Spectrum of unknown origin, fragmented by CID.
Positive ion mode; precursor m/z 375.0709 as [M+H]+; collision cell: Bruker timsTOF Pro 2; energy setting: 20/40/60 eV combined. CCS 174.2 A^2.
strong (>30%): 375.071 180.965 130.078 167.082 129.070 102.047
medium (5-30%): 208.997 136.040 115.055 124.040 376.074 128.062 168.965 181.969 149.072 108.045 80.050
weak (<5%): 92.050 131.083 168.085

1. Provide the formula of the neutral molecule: C18H19BrN2O2
2. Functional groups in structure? carboxylic acid, tertiary amine, benzene ring, pyridine, aryl bromide
3. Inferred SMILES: n1cccc(C(=O)O)c1CN(C)CC1(c2ccc(Br)cc2)CC1
